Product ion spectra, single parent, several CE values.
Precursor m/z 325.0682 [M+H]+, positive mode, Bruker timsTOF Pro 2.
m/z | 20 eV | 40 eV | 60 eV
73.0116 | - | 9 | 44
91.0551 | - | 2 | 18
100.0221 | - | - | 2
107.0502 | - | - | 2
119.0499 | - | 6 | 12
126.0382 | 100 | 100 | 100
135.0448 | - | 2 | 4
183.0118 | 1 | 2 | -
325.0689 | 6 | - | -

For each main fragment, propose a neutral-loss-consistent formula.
126.0382 C6H8NS+; 119.0499 C8H7O+; 91.0551 C7H7+
Elemental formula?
C14H16N2O3S2
Candidate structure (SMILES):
Cc1cnc(C(C)NS(=O)(=O)c2ccc3c(c2)CCO3)s1
